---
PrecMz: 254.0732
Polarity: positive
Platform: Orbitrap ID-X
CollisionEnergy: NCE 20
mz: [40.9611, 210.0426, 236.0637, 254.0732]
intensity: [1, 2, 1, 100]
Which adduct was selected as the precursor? [M+H]+. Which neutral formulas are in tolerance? C11H9F2N3O2 (-1.4 ppm), C8H16ClN3O2S (+3.0 ppm), C14H8FN3O (+3.1 ppm), C7H16N3O3PS (+3.7 ppm), C13H13ClFNO (-4.1 ppm); 9 CHNOPSFCl formulas within 5 ppm. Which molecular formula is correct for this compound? C11H9F2N3O2. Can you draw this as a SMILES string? O=C(O)c1cc2nc(C3CC3)cc(C(F)F)n2n1.
